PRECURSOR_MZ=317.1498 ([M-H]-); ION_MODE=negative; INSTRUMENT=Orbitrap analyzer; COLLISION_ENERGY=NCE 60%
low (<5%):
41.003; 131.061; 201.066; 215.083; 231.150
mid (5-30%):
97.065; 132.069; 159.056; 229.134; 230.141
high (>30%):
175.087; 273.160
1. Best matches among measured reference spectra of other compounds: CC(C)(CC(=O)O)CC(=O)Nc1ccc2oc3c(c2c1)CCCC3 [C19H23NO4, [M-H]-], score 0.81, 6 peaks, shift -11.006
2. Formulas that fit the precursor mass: C12H23ClN6O2 (-0.1 ppm), C15H24F2N2OS (-2.1 ppm), C17H25ClF2O (+2.8 ppm), C17H22N2O4 (-2.8 ppm), C15H21F3N2O2 (+4.9 ppm); 18 CHNOPSFCl formulas within 5 ppm
3. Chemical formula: C17H22N2O4
4. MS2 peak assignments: 273.160 C16H21N2O2-; 229.134 C14H17N2O-; 175.087 C10H11N2O-; 159.056 C9H7N2O-; 97.065 C6H9O-
5. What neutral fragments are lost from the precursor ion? CO2 (carbon dioxide) to 273.160
6. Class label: Organoheterocyclic compounds / Indoles and derivatives
7. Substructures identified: carboxylic acid, amide, benzene ring
8. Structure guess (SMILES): CC(=O)N1CCc2cc(NC(=O)CC(C)(C)CC(=O)O)ccc21
